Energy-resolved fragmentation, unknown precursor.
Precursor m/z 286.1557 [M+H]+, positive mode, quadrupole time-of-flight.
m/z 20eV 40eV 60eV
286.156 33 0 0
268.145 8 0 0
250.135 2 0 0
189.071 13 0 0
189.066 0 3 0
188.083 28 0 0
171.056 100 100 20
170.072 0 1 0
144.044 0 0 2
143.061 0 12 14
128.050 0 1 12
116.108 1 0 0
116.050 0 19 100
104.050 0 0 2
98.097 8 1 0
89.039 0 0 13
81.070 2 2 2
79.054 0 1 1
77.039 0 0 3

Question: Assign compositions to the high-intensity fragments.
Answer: 188.083 C10H10N3O+, 171.056 C10H7N2O+, 143.061 C9H7N2+, 128.050 C9H6N+
Question: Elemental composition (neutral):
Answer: C16H19N3O2
Question: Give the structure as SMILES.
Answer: O=C(NCC1(CO)CCC1)c1c[nH]c(-c2ccccc2)n1
